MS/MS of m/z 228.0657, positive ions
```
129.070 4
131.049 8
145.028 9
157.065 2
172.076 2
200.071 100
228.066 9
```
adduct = [M+H-H2O]+
neutral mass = 245.0688
candidate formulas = C5H13ClFN5O3 (-0.4 ppm), C13H11NO4 (+0.7 ppm), C11H13F2NOS (+1.6 ppm), C7H17Cl2N3O2 (-3.2 ppm); 10 CHNOPSFCl formulas within 5 ppm
formula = C13H11NO4
smiles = O=C(NC1(C(=O)O)CC1)c1cc2ccccc2o1
instrument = Orbitrap ID-X
collision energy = NCE 20%
